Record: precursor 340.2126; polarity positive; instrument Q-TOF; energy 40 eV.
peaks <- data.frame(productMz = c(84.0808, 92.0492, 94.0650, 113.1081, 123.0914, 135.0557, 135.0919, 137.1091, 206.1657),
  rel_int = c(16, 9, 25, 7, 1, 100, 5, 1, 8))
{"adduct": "[M+H]+", "formula": "C19H25N5O", "smiles": "c1c(NC(=O)N2CCC(CN(C)Cc3cccnc3)C2)ccnc1C"}
